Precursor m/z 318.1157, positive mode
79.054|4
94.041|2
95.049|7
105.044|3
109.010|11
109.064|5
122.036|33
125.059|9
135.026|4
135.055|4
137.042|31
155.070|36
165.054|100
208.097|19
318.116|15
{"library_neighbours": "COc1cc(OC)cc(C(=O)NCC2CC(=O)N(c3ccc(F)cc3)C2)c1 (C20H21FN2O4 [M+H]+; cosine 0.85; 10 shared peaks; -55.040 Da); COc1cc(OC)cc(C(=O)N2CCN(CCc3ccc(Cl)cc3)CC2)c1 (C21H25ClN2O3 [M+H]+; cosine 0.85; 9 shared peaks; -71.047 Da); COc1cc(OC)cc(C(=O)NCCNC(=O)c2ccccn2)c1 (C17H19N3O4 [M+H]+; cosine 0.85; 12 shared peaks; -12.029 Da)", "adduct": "[M+H]+", "candidate_formulas": "C15H21F2NS2 (+0.2 ppm), C17H19NO3S (-0.4 ppm), C10H19N7OS2 (-2.6 ppm); 25 CHNOPSFCl formulas within 5 ppm", "formula": "C17H19NO3S", "fragments": "208.097 C11H14NO3+; 165.054 C9H9O3+; 137.042 C8H9S+; 125.059 C7H9O2+; 122.036 C7H6O2+; 109.064 C7H9O+; 109.010 C6H5S+; 95.049 C6H7O+", "smiles": "S(CCNC(=O)c1cc(OC)cc(OC)c1)c1ccccc1", "instrument": "Orbitrap ID-X", "collision_energy": "NCE 15/20/60 merged"}
